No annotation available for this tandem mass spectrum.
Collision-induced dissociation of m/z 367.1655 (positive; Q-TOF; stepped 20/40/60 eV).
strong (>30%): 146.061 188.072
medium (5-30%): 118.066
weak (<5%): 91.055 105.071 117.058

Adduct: [M+H]+
Neutral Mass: 366.1580
Precursor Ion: C21H23N2O4+
Fragments: 188.072 C11H10NO2+; 146.061 C9H8NO+; 118.066 C8H8N+
Formula: C21H22N2O4
Rdbe: 12
Groups: carboxylic acid; amide; benzene ring
Smiles: CC(=O)N1CCc2cc(C(=O)N(CCc3ccccc3)CC(=O)O)ccc21
